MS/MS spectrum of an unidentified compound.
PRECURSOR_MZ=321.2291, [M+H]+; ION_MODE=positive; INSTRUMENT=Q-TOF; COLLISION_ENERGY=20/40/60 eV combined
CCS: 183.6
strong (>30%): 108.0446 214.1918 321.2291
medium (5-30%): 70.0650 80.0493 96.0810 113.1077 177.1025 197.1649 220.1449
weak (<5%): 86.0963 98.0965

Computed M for [M+H]+: 321.2291 - 1.0073 = 320.2218
Elemental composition C17H28N4O2 (+1.9 ppm, RDBE 6), picked from 12 formulas within 10 ppm.
Observed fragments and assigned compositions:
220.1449 C12H18N3O+, loss of C5H11NO
214.1918 C11H24N3O+, loss of C6H5NO
113.1077 C6H13N2+, loss of C11H16N2O2
108.0446 C6H6NO+, loss of C11H23N3O
70.0650 C4H8N+, loss of C13H21N3O2
The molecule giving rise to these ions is CCN(CC)C(=O)CN1CCC(NC(=O)c2c[nH]cc2C)CC1 (C17H28N4O2).
